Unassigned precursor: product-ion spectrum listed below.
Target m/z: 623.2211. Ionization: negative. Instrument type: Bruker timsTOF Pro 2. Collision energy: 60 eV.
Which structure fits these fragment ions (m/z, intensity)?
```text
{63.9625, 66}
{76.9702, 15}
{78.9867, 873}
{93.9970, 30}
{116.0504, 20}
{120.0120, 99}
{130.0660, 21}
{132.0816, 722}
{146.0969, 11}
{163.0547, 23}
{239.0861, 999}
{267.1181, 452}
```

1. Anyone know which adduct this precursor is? [2M-H]-
2. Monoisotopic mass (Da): 312.1144
3. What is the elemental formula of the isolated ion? C28H39N4O8S2-
4. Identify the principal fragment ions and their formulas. 239.0861 C11H15N2O2S-, 132.0816 C9H10N-, 78.9867 CH3O2S-
5. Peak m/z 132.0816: C9H10N-
6. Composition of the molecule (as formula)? C14H20N2O4S
7. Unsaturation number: 6
8. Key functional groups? carboxylic acid, tertiary amine, sulfonamide, benzene ring, piperazine
9. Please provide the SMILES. Cc1ccccc1C(C(=O)O)N1CCN(S(C)(=O)=O)CC1
